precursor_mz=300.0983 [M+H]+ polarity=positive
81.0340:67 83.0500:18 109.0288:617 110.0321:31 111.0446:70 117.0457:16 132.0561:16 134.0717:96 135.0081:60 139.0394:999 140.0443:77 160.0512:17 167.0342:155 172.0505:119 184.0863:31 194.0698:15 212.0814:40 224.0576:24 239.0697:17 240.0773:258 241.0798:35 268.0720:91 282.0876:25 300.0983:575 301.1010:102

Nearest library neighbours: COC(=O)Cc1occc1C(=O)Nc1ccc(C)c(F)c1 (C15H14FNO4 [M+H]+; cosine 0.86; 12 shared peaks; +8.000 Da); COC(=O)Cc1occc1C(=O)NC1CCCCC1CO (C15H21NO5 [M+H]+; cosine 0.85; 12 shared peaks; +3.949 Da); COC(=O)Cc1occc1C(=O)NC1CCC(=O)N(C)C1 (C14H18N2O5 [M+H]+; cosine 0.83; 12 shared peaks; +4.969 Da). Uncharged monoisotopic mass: 299.0906. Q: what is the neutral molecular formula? C15H13N3O4. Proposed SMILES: COC(=O)Cc1occc1C(=O)Nc1ccc2[nH]ncc2c1. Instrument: Bruker timsTOF Pro 2. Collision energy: 20/40/60 eV combined. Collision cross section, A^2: 176.2.
